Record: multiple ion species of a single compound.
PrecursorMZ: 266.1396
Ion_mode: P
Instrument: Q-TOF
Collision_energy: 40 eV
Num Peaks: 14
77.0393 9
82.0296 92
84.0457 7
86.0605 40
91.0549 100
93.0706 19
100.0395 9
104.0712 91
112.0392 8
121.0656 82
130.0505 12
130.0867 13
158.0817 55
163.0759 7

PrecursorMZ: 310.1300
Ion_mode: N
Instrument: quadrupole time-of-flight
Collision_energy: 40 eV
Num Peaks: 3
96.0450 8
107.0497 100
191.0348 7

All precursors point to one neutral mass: 265.1323 from 266.1396 as [M+H]+, 265.1318 from 310.1300 as [M+HCOO]-.
{"formula": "C14H19NO4", "fragments": "from the [M+HCOO]- precursor, 107.0497 C7H7O-, 96.0450 C5H6NO-", "smiles": "Cc1cccc(OCCC(=O)N2CC(O)(CO)C2)c1"}
